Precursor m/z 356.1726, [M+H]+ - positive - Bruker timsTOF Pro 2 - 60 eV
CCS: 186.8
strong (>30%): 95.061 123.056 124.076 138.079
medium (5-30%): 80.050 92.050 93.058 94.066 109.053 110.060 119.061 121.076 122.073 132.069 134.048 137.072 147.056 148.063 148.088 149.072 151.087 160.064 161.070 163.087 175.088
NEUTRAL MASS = 355.1644
PRECURSOR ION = C18H22N5O3+
FRAGMENTS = 163.087 C9H11N2O+; 137.072 C7H9N2O+; 132.069 C8H8N2+; 124.076 C7H10NO+; 122.073 C6H8N3+; 121.076 C7H9N2+; 95.061 C5H7N2+; 93.058 C6H7N+
FORMULA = C18H21N5O3
RDBE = 11
GROUPS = amide; methoxy; aniline nitrogen; benzene ring; pyrazole
SMILES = COc1ccc(NC(C)=O)c(NCc2cc(-c3cnn(C)c3C)no2)c1
